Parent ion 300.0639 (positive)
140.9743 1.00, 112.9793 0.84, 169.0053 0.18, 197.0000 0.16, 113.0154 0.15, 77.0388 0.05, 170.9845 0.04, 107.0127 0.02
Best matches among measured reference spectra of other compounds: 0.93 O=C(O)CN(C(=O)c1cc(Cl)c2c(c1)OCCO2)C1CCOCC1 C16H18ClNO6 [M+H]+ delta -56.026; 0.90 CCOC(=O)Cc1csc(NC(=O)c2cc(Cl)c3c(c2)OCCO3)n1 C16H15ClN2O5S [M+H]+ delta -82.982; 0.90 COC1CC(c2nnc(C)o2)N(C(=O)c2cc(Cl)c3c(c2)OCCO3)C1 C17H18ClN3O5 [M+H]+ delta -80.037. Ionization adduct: [M+H]+. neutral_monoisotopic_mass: 299.0561. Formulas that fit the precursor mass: C9H15FNO7P (-1.3 ppm), C13H14ClNO5 (+1.9 ppm), C8H15Cl2N5O3 (+4.8 ppm), C7H14F5N3S2 (+5.7 ppm), C16H10FNO4 (-9.2 ppm); 53 CHNOPSFCl formulas within 10 ppm. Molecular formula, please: C13H14ClNO5. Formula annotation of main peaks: 169.0053 C8H6ClO2+, 140.9743 C6H2ClO2+, 112.9793 C5H2ClO+. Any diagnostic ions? 77.0388 = phenyl. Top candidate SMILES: CC(CNC(=O)c1cc(Cl)c2c(c1)OCCO2)C(=O)O. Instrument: Bruker timsTOF Pro 2. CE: 60 eV. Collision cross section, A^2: 166.5.
